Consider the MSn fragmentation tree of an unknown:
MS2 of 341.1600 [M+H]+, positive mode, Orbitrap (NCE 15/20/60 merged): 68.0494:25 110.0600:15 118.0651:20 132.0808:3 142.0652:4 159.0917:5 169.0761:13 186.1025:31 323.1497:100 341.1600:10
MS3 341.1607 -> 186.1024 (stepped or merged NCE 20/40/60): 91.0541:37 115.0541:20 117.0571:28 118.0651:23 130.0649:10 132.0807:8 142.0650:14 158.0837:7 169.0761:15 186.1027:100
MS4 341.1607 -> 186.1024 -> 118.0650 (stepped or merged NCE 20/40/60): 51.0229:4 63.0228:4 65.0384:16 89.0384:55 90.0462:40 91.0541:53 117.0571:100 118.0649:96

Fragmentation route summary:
C18H21N4O3+ -(C7H9NO3)-> C11H12N3+ -(C3H4N2)-> C8H8N+
Question: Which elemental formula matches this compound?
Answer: C18H20N4O3
Question: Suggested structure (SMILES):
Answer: Cc1noc(C)c1CC(=O)NCC(O)c1ccc(-n2cccn2)cc1
Question: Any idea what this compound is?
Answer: 2-(3,5-dimethyl-1,2-oxazol-4-yl)-N-{2-hydroxy-2-[4-(1H-pyrazol-1-yl)phenyl]ethyl}acetamide
